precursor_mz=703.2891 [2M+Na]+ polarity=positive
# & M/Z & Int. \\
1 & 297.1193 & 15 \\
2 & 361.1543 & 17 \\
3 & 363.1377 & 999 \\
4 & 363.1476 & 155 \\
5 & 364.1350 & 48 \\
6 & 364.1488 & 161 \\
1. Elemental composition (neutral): C16H19F3N4O
2. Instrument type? Bruker timsTOF Pro 2
3. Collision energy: 40 eV
4. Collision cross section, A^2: 259.7
